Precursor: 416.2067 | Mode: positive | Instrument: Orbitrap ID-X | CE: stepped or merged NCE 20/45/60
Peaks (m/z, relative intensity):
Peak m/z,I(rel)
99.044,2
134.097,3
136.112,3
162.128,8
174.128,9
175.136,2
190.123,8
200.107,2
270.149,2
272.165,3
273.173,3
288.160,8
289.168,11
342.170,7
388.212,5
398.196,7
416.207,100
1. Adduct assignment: [M+H]+
2. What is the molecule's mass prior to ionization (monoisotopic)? 415.1995
3. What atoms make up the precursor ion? C23H30NO6+
4. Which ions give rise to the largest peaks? 398.196 C23H28NO5+, 388.212 C22H30NO5+, 342.170 C20H24NO4+, 289.168 C17H23NO3+, 288.160 C17H22NO3+, 190.123 C12H16NO+, 174.128 C12H16N+, 162.128 C11H16N+
5. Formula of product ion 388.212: C22H30NO5+
6. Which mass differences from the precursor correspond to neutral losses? H2O (water) to 398.196; CO (carbon monoxide) to 388.212; C3H6O2 (C3H6O2 (methyl acetate or propionic acid)) to 342.170
7. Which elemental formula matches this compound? C23H29NO6
8. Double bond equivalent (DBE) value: 10
9. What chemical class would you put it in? Organoheterocyclic compounds > Azepanes
10. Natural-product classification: Alkaloids; Ornithine alkaloids; Stemona alkaloids
11. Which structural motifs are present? lactone; ketone; methoxy; tertiary amine; pyrrolidine
12. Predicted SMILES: COC1=C(C)C(=O)OC12C(=O)C(C)=C1CCCCN3C(C4CC(C)C(=O)O4)CCC132
13. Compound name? Protostemotinine
14. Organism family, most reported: Stemonaceae
